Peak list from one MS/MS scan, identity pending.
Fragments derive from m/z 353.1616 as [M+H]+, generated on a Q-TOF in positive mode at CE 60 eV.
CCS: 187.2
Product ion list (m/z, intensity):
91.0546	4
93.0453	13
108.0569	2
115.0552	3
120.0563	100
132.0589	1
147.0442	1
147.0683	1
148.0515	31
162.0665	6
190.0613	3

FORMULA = C19H20N4O3
SMILES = COc1cccc2c1CN(C(=O)c1nc(-c3cnn(C)c3)oc1C)CC2
